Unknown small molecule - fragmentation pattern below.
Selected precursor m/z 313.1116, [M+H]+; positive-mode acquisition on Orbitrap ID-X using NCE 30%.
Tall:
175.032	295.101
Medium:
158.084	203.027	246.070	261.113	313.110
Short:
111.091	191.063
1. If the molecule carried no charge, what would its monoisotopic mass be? 312.1045
2. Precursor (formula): C16H17N4OS+
3. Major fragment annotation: 295.101 C16H15N4S+; 246.070 C12H12N3OS+; 175.032 C9H7N2S+
4. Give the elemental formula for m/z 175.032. C9H7N2S+
5. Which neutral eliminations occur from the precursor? H2O (water) to 295.101
6. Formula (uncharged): C16H16N4OS
7. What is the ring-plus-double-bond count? 11
8. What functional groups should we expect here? amide; pyridine; thiazole
9. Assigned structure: O=C(Cc1csc(-c2ccccn2)n1)NCCn1cccc1
